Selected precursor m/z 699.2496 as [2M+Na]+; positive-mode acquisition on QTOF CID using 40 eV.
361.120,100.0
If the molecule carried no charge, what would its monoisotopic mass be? 338.1300. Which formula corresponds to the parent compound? C16H22N2O4S.
